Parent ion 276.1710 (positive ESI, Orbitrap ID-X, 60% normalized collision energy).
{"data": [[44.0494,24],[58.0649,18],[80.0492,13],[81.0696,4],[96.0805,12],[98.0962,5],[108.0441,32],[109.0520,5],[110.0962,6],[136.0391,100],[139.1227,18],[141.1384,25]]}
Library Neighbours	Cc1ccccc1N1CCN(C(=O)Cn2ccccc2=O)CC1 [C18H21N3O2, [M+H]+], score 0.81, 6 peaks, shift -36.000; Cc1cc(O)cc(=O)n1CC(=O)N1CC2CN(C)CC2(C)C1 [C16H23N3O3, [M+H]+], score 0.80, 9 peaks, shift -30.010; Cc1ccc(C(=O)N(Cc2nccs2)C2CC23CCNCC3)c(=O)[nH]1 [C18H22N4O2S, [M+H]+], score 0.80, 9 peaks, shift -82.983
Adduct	[M+H]+
Neutral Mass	275.1634
Candidate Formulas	C8H21N9S (-1.2 ppm), C15H21N3O2 (+1.3 ppm), C12H22FN3O3 (-2.9 ppm); 5 CHNOPSFCl formulas within 5 ppm
Formula	C15H21N3O2
Fragments	141.1384 C8H17N2+, 136.0391 C7H6NO2+, 108.0441 C6H6NO+
Rdbe	7
Groups	amide, tertiary amine, pyridine, pyrrolidine
Smiles	CN1CC2CN(C(=O)Cc3cncc(O)c3)CC2(C)C1
